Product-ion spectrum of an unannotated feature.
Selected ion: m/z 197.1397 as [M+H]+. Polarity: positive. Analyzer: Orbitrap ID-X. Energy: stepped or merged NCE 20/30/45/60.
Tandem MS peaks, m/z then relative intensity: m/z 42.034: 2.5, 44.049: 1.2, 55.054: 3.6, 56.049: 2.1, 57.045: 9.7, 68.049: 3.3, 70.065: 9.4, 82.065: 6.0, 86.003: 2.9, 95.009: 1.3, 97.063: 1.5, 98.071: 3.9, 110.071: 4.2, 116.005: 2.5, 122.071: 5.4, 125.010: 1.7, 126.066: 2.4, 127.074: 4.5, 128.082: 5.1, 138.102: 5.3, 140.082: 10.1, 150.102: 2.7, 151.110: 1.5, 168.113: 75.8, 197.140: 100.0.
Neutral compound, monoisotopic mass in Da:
196.1324
Formula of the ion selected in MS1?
C9H17N4O+
Dominant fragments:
168.113 C8H14N3O+; 140.082 C6H10N3O+; 122.071 C6H8N3+; 82.065 C5H8N+; 70.065 C4H8N+
Fragment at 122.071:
C6H8N3+
The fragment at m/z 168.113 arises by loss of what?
CH3N
Provide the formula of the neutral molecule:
C9H16N4O
RDB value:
4
Functional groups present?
alcohol; secondary amine; piperidine
Q: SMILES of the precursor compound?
Cn1c(CO)nnc1C1CCCNC1
